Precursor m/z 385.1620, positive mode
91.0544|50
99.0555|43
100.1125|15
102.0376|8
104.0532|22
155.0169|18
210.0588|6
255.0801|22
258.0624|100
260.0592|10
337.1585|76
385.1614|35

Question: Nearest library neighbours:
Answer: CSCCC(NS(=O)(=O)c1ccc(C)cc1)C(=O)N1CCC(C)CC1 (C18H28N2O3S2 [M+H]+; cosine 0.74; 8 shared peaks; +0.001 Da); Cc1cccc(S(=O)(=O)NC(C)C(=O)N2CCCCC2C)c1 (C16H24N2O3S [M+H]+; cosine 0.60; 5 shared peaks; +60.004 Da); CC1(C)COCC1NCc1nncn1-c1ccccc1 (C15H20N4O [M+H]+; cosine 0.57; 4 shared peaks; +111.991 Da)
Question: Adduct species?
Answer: [M+H]+
Question: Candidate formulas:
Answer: C18H28N2O3S2 (+1.5 ppm), C10H24F4N6O3S (-5.1 ppm), C19H25FO7 (-9.7 ppm); 105 CHNOPSFCl formulas within 10 ppm
Question: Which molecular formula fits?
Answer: C18H28N2O3S2
Question: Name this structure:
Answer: N-cyclohexyl-2-(4-methylbenzenesulfonamido)-4-(methylsulfanyl)butanamide
Question: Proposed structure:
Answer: CSCCC(NS(=O)(=O)c1ccc(C)cc1)C(=O)NC1CCCCC1
Question: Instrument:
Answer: Bruker timsTOF Pro 2
Question: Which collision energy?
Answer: stepped 20/40/60 eV
Question: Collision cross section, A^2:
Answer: 193.0
